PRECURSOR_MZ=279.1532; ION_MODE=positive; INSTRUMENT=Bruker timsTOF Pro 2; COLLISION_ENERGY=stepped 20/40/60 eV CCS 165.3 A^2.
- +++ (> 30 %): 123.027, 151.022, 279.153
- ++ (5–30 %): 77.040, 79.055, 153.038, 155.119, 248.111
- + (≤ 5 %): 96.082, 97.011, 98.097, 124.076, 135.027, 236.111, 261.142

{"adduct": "[M+H]+", "formula": "C15H22N2OS", "smiles": "CNCC1CCCN(C(=O)c2sccc2C2CC2)C1"}
